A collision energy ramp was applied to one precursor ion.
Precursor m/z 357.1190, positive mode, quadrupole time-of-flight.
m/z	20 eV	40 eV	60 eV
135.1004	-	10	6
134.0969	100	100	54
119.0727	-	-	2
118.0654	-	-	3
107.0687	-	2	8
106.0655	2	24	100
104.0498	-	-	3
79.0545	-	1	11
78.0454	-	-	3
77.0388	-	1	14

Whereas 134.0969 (C9H12N+) is the most intense fragment under gentle conditions, 106.0655 (C7H8N+) prevails under harsh ones.
Question: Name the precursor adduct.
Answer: [M+H]+
Question: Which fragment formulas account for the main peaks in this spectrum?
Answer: 134.0969 C9H12N+, 106.0655 C7H8N+, 79.0545 C6H7+, 77.0388 C6H5+
Question: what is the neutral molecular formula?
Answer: C18H17FN4OS
Question: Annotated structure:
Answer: CCN(Cc1nnc(C(=O)Nc2ccc(F)cc2)s1)c1ccccc1
